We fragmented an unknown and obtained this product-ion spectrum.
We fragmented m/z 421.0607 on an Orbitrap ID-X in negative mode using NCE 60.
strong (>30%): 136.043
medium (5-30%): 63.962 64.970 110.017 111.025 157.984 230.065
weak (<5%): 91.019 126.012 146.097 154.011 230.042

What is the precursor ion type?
[M+Cl]-
Deduce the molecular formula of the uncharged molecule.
C17H17F3N2O3S
Proposed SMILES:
CCC(C)NS(=O)(=O)c1ccc(F)c(C(=O)Nc2ccc(F)c(F)c2)c1
